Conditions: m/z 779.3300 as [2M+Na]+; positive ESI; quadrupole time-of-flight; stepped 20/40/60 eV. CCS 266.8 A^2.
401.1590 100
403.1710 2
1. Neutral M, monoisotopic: 378.1692
2. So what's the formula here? C21H22N4O3
3. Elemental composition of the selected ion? C42H44N8NaO6+
4. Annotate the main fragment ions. 401.1590 C21H22N4NaO3+
